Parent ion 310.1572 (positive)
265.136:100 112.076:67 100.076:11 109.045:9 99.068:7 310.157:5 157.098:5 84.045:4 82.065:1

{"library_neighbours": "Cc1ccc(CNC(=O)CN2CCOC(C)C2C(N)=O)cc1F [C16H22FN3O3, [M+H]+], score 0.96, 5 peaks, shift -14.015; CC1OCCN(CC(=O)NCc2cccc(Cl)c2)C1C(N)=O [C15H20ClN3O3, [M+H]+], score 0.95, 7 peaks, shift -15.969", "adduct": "[M+H]+", "formula": "C15H20FN3O3", "fragments": "265.136 C14H18FN2O2+, 112.076 C6H10NO+, 109.045 C7H6F+, 100.076 C5H10NO+, 99.068 C5H9NO+", "diagnostic_ions": "109.045 = fluorobenzyl, 100.076 = methylene-morpholinium", "smiles": "CC1OCCN(CC(=O)NCc2ccc(F)cc2)C1C(N)=O", "instrument": "Bruker timsTOF Pro 2", "collision_energy": "stepped 20/40/60 eV", "ccs": "174.2"}
